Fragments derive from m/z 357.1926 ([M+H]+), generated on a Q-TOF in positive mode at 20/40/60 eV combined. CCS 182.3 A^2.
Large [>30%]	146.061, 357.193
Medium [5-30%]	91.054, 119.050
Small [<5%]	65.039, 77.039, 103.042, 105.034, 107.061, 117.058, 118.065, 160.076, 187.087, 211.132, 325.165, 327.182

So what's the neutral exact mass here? 356.1848. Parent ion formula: C19H25N4O3+. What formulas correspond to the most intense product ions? 146.061 C9H8NO+; 119.050 C8H7O+; 91.054 C7H7+. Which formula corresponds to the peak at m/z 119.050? C8H7O+. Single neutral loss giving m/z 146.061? C10H17N3O2. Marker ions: 91.054 = benzyl/tropylium; 77.039 = phenyl. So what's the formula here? C19H24N4O3. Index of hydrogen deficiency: 10. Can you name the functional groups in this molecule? methoxy; secondary amine; nitrile; benzene ring; pyrazole. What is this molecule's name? 2-methoxy-5-({[(2R,3S)-2-[1-(2-methoxyethyl)-1H-pyrazol-4-yl]oxolan-3-yl]amino}methyl)benzonitrile. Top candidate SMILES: COCCn1cc(C2OCCC2NCc2ccc(OC)c(C#N)c2)cn1.
